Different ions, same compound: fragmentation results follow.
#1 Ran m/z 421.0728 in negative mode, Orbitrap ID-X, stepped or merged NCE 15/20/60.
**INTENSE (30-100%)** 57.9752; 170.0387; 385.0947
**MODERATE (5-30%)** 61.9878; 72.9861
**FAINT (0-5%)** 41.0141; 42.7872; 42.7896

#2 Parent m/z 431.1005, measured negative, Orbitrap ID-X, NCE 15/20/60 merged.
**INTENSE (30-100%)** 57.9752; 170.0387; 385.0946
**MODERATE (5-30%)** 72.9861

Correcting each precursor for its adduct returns 386.1034 from 421.0728 as [M+Cl]-, 386.1023 from 431.1005 as [M+HCOO]-.
Formula	C16H17F3N4O2S
Fragments	from the [M+Cl]- precursor, 385.0947 C16H16F3N4O2S-
Smiles	C(=O)(Nc1nnc(C2CCCO2)s1)NC(C)c1cccc(C(F)(F)F)c1
